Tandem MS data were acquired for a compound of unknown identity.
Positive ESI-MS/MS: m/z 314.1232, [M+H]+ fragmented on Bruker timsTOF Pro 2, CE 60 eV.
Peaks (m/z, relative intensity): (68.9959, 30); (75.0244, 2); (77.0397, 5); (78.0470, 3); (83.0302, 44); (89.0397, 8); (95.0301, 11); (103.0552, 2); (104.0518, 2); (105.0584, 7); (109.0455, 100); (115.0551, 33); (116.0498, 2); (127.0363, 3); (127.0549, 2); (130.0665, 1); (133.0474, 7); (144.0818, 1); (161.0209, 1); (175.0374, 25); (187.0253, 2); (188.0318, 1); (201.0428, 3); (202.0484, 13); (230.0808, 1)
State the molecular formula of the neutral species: C13H14F3N5O. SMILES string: c1c(OC(F)(F)F)cccc1C1(NCc2nnnn2C)CC1. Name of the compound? N-[(1-methyl-1H-1,2,3,4-tetrazol-5-yl)methyl]-1-[3-(trifluoromethoxy)phenyl]cyclopropan-1-amine.
